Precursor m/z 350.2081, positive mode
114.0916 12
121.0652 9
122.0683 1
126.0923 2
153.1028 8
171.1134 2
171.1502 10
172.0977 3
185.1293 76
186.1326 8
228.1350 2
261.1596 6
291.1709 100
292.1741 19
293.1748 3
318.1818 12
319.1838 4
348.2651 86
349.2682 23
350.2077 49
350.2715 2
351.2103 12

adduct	[M+H]+
neutral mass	349.2002
candidate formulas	C18H33ClFNS (+0.6 ppm), C18H27N3O4 (+1.9 ppm), C19H23N7 (-1.9 ppm), C16H32NO5P (-2.8 ppm); 29 CHNOPSFCl formulas within 10 ppm
formula	C18H27N3O4
neutral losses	CH4O (methanol) to 318.1818
smiles	CNC(=O)C1(COC)CCCN1CC(=O)NCc1ccccc1OC
instrument	Bruker timsTOF Pro 2
collision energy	20 eV
ccs	186.2
